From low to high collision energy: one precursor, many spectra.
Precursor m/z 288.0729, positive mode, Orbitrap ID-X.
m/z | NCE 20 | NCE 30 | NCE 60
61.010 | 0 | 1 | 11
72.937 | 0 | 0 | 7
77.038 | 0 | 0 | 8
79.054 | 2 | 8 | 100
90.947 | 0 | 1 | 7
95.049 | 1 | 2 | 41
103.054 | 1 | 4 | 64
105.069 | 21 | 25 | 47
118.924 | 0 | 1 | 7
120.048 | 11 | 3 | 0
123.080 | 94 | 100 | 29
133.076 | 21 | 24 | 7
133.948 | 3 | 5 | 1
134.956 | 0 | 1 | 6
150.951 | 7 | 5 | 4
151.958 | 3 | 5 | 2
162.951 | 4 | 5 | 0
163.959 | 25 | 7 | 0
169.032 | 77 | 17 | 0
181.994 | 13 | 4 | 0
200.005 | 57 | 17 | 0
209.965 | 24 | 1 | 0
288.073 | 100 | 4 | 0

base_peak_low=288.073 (C12H18NO3S2+); base_peak_high=79.054 (C6H7+)
Question: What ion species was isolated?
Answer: [M+H]+
Question: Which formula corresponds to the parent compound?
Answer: C12H17NO3S2
Question: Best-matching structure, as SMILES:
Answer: CCc1cccc(S(=O)(=O)N=S2(=O)CCCC2)c1
